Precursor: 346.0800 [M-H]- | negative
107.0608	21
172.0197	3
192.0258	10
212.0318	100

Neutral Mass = 347.0882
Candidate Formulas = C10H9F4N9O (+1.9 ppm), C17H12F3N3O2 (-2.5 ppm), C12H18N3O7P (-2.8 ppm), C15H11F6N3 (+4.5 ppm); 43 CHNOPSFCl formulas within 5 ppm
Formula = C17H12F3N3O2
Smiles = Cc1ccnc(NC(=O)c2c[nH]c3c(C(F)(F)F)cccc3c2=O)c1
Name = 4-hydroxy-N-(4-methylpyridin-2-yl)-8-(trifluoromethyl)quinoline-3-carboxamide
Instrument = Orbitrap ID-X
Collision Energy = NCE 60
